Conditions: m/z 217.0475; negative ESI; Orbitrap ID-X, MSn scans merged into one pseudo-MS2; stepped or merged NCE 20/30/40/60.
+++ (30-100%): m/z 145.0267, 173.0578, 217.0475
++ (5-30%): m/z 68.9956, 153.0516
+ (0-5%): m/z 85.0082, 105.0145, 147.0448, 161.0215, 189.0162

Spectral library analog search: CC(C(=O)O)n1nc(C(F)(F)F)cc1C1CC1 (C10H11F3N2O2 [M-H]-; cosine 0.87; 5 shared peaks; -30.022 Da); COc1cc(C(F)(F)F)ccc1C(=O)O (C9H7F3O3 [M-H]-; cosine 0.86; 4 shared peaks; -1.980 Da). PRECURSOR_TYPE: [M-H]-. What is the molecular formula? C10H9F3O2. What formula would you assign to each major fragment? 173.0578 C9H8F3-, 153.0516 C9H7F2-, 145.0267 C7H4F3-, 68.9956 CF3-. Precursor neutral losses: CO2 (carbon dioxide) to 173.0578. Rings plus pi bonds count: 5. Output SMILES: O=C(O)CCc1cccc(C(F)(F)F)c1.
